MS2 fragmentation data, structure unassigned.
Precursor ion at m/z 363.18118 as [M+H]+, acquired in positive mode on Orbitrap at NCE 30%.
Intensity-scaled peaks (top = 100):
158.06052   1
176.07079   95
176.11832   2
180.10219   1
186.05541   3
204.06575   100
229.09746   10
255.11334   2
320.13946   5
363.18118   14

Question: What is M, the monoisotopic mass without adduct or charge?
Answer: 362.1743
Question: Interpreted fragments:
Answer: 320.13946 C19H18N3O2+, 229.09746 C13H13N2O2+, 186.05541 C11H8NO2+
Question: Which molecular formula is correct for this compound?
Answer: C21H22N4O2
Question: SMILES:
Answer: O=C(c1cc2ccccc2c(OC)n1)N1CCN(c2cnccc2C)CC1
